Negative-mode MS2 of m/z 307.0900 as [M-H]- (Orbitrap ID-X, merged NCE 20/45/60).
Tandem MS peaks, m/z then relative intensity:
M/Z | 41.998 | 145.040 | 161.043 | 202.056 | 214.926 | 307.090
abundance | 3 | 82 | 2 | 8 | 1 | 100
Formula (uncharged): C18H16N2OS
Write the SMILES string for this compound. Cc1ccc(-c2csc(NC(=O)c3ccccc3)n2)c(C)c1
Chemical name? INH1
